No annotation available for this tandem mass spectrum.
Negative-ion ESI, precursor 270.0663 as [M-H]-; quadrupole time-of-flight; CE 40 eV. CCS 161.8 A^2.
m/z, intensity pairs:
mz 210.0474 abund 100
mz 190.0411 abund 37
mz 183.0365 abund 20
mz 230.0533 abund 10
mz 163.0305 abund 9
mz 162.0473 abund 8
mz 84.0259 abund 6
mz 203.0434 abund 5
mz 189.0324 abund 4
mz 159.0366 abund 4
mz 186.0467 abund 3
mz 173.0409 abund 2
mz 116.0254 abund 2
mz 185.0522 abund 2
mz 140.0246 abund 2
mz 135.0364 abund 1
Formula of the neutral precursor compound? C12H9F4N3
Identify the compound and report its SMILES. Fc1ccc2ncnc(NC3CC3C(F)(F)F)c2c1
